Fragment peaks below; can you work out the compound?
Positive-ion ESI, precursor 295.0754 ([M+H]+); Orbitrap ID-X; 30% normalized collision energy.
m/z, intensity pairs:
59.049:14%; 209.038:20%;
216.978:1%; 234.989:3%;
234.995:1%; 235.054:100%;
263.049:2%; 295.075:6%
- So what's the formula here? C13H14N2O4S
- Resolved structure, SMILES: c1c2c(cc3nc(NC(=O)C(C)OC)sc13)OCCO2
